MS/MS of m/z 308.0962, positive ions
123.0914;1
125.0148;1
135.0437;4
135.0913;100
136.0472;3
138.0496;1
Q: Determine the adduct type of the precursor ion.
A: [M+H]+
Q: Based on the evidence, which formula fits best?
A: C15H15ClFN3O
Q: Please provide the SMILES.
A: C1(c2cc(CNC(=O)c3c(F)cccc3Cl)nn2C)CC1
Q: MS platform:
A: Orbitrap ID-X
Q: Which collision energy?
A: NCE 30%
